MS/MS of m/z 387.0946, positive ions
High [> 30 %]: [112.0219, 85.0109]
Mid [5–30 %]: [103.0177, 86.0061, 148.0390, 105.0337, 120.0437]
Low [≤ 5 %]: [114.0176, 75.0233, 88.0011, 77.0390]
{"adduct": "[M+H]+", "neutral_mass": "386.0871", "formula": "C18H18N4O2S2", "smiles": "CC(NC(=O)c1ccc(C(=O)NC(C)c2cncs2)cc1)c1cncs1", "instrument": "Bruker timsTOF Pro 2", "collision_energy": "60 eV", "ccs": "205.7"}
